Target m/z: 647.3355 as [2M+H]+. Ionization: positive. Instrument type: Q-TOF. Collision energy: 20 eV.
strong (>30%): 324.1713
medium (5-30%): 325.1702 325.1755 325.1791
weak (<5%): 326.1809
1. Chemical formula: C19H21N3O2
